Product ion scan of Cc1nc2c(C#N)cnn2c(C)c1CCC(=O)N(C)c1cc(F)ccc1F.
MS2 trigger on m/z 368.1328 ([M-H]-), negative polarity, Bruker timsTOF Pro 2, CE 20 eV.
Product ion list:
142.047	13	C7H6F2N-
171.068	3	C9H7N4-
223.063	3	C12H7N4O-
225.078	100	C12H9N4O-
226.074	2
348.125	3	C19H15FN5O-
Collision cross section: 176.5
